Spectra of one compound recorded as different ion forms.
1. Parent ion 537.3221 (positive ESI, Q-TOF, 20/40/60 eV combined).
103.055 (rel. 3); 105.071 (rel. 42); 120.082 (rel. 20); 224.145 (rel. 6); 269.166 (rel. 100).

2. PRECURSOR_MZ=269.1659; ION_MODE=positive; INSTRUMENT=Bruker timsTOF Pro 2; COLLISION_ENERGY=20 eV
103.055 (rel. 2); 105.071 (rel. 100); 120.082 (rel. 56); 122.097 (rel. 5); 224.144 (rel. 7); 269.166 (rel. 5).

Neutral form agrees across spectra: 268.1574 from 537.3221 as [2M+H]+, 268.1586 from 269.1659 as [M+H]+.
Question: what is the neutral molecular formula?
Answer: C17H20N2O
Question: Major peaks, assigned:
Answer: from the [2M+H]+ precursor, 269.166 C17H21N2O+, 224.145 C16H18N+, 120.082 C8H10N+, 105.071 C8H9+
Question: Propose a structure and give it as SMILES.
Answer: Cc1ccc(CNC(=O)C(N)Cc2ccccc2)cc1
